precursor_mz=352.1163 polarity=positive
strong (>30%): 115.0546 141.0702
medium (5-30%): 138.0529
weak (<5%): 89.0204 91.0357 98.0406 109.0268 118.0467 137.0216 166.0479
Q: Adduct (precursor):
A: [M+H]+
Q: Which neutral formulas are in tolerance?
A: C9H19ClN9O2P (+0.7 ppm), C15H18ClN5O3 (-2.3 ppm), C18H16F3NO3 (+2.3 ppm), C11H19F2N7S2 (-6.0 ppm), C10H18ClN7O5 (+9.2 ppm); 89 CHNOPSFCl formulas within 10 ppm
Q: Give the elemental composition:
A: C18H16F3NO3
Q: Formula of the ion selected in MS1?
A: C18H17F3NO3+
Q: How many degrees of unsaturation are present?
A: 10
Q: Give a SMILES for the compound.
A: O=C(O)C1CN(C(=O)Cc2cccc3ccccc23)CC1C(F)(F)F
Q: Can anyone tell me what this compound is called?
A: (3S,4S)-1-[2-(naphthalen-1-yl)acetyl]-4-(trifluoromethyl)pyrrolidine-3-carboxylic acid
Q: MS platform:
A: Bruker timsTOF Pro 2
Q: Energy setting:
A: 60 eV
Q: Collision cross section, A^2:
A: 174.6
